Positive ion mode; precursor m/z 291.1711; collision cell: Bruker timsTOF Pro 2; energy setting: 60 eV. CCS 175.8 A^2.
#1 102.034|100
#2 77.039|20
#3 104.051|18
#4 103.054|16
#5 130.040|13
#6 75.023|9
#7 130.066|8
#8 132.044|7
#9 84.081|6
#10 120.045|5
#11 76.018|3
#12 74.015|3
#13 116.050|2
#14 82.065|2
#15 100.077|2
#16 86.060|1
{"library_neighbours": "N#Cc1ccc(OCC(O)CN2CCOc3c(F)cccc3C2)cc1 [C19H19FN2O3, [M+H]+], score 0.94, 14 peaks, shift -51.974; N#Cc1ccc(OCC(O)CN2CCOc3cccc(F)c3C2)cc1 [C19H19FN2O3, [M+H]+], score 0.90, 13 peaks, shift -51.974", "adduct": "[M+H]+", "candidate_formulas": "C16H22N2O3 (+2.7 ppm), C10H23N6O2P (+6.2 ppm), C9H19FN8O2 (+8.0 ppm); 15 CHNOPSFCl formulas within 10 ppm", "formula": "C16H22N2O3", "precursor_ion": "C16H23N2O3+", "fragments": "132.044 C8H6NO+; 130.066 C9H8N+; 104.051 C7H6N+; 103.054 C8H7+; 102.034 C7H4N+; 84.081 C5H10N+; 77.039 C6H5+; 75.023 C6H3+", "smiles": "CC1(C)COCCN1CC(O)COc1ccc(C#N)cc1"}
